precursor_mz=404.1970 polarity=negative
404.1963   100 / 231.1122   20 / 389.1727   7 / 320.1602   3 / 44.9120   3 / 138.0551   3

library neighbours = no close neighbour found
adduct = [M-H]-
formula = C24H27N3O3
neutral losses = CH3 (a methyl radical) to 389.1727
rdbe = 13
smiles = COc1ccc2[nH]cc(CCNC(=O)C(C(C)C)N3Cc4ccccc4C3=O)c2c1
name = EiM08-27874
instrument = Orbitrap ID-X
collision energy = NCE 20%
